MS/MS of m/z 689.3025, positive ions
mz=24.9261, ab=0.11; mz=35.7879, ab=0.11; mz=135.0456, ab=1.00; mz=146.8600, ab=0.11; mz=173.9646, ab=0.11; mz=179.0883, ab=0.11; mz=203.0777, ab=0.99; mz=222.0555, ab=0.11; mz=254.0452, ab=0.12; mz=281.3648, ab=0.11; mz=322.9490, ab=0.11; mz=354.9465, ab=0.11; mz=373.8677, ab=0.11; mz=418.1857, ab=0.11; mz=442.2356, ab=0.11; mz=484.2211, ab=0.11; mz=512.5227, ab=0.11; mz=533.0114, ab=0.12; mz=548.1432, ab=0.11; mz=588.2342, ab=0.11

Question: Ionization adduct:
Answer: [2M+H]+
Question: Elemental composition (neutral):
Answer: C17H20N4O4
Question: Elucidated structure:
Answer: C1(c2ccco2)CC1c1nc(CCN2CCN(CC)C(=O)C2=O)no1
Question: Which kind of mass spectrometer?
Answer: Bruker timsTOF Pro 2
Question: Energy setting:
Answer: 60 eV
Question: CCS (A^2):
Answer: 246.6
